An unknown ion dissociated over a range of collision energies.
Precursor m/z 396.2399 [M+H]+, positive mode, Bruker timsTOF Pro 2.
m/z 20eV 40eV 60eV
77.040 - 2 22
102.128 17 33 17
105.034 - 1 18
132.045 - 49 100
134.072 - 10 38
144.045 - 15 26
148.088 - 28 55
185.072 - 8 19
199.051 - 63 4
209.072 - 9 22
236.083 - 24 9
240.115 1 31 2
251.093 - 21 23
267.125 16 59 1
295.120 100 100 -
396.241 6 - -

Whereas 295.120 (C16H15N4O2+) is the most intense fragment under gentle conditions, 132.045 (C8H6NO+) prevails under harsh ones.
1. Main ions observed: 295.120 C16H15N4O2+; 267.125 C15H15N4O+; 251.093 C14H11N4O+; 240.115 C14H14N3O+; 236.083 C14H10N3O+; 199.051 C11H7N2O2+; 185.072 C11H9N2O+; 148.088 C8H10N3+
2. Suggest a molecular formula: C22H29N5O2
3. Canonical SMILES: CCCN(C(=O)c1ccccc1NCc1cc(-c2cnn(C)c2C)no1)C(C)C
